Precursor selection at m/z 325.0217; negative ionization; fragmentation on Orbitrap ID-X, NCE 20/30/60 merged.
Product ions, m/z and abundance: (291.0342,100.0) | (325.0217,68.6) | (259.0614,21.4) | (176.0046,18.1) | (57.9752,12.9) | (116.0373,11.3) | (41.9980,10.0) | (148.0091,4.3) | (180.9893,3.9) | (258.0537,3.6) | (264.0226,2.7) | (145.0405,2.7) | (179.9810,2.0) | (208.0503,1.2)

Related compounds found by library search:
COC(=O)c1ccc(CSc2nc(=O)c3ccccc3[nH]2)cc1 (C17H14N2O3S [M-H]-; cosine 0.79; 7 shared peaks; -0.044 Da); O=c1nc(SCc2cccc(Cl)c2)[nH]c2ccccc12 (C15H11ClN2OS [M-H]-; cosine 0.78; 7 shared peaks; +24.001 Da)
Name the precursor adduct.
[M-H]-
What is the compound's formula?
C15H10N4OS2
Substructures:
thioether, benzene ring, pyrimidine
2D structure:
O=c1nc(SCc2cccc3nsnc23)[nH]c2ccccc12
